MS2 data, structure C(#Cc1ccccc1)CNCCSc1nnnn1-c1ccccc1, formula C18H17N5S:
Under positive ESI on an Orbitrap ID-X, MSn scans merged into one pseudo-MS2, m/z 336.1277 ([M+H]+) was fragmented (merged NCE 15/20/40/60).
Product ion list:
Peak m/z           relative abundance ion
--------------------------------------------------------
59.990             3
63.023             4                  C5H3+
88.021             10                 C3H6NS+
89.038             4
103.054            4                  C8H7+
115.054            100                C9H7+
117.070            3                  C9H9+
118.065            3
128.049            3                  C9H6N+
130.065            7                  C9H8N+
144.081            23                 C10H10N+
162.037            29
189.061            4                  C11H11NS+
190.068            54                 C11H12NS+
234.081            13                 C10H12N5S+
336.128            5                  C18H18N5S+
